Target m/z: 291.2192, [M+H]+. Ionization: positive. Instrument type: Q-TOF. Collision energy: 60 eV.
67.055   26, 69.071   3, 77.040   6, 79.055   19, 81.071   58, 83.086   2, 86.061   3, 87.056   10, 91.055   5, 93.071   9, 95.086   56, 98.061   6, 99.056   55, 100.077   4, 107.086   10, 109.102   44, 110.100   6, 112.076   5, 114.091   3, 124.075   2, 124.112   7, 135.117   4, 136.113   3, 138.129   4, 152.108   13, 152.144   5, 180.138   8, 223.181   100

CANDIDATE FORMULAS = C14H31N2O2P (-1.3 ppm), C16H26N4O (+4.3 ppm), C13H30N4OS (-7.3 ppm); 8 CHNOPSFCl formulas within 10 ppm
FORMULA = C16H26N4O
FRAGMENTS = 223.181 C13H23N2O+, 152.108 C9H14NO+, 109.102 C8H13+, 99.056 C4H7N2O+, 95.086 C7H11+, 81.071 C6H9+, 79.055 C6H7+, 67.055 C5H7+
RDBE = 6
SMILES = N(CCn1ccnc1)C(=O)N1CCC2(CCCCC2)CC1
